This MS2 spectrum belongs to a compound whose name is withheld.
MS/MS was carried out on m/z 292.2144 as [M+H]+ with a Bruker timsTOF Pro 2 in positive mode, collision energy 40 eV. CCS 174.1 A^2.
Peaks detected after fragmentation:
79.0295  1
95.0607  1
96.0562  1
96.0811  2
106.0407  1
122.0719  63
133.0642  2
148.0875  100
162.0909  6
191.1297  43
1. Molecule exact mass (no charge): 291.2059
2. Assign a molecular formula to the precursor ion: C15H26N5O+
3. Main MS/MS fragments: 191.1297 C10H15N4+, 148.0875 C8H10N3+, 122.0719 C6H8N3+
4. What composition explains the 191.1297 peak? C10H15N4+
5. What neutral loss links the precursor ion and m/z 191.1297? C5H11NO
6. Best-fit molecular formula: C15H25N5O
7. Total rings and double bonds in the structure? 6
8. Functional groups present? amide, tertiary amine, aniline nitrogen, piperazine, pyrimidine
9. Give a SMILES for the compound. CC(C(=O)NC(C)(C)C)N1CCN(c2ncccn2)CC1
